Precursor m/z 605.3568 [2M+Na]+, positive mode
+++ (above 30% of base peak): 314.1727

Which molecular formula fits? C17H25NO3
State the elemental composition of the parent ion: C34H50N2NaO6+
Which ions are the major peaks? 314.1727 C17H25NNaO3+
Which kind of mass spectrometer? Bruker timsTOF Pro 2
CE: stepped 20/40/60 eV
CCS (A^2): 249.3
